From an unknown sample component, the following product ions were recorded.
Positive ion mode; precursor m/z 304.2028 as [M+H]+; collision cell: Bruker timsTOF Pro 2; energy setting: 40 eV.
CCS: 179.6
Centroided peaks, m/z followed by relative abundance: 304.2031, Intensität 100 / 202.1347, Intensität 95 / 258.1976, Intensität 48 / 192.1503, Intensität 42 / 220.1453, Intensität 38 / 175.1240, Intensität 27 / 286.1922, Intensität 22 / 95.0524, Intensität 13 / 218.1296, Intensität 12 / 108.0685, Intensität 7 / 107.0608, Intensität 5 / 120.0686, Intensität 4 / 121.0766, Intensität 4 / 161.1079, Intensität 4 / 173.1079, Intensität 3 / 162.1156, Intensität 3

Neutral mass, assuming [M+H]+: 304.2028 - 1.0073 = 303.1955 Da.
Against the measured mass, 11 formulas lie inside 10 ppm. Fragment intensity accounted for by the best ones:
C10H25N9S +0.5 ppm, 7%
C17H25N3O2 +2.8 ppm, 96%
C12H26ClN7 +5.6 ppm, 17%
C10H22FN9O +7.9 ppm, 65%
C12H23F2N7 -9.2 ppm, 35%
m/z 258.1976 -> C16H24N3+ (from C17H25N3O2); no match within C10H22FN9O.
Note: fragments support C17H25N3O2 best. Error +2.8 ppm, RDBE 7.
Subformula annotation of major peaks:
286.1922 C17H24N3O+, loss of water (H2O)
258.1976 C16H24N3+, loss of CH2O2
220.1453 C12H18N3O+, loss of C5H8O
218.1296 C12H16N3O+, loss of C5H10O
202.1347 C12H16N3+, loss of C5H10O2
192.1503 C11H18N3+, loss of C6H8O2
175.1240 C11H15N2+, loss of C6H11NO2
108.0685 C6H8N2+, loss of C11H18NO2
107.0608 C6H7N2+, loss of C11H19NO2
Compound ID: 1-hydroxy-N-{[1-(pyridin-4-yl)piperidin-4-yl]methyl}cyclopentane-1-carboxamide; molecular formula C17H25N3O2; SMILES N1(c2ccncc2)CCC(CNC(=O)C2(O)CCCC2)CC1
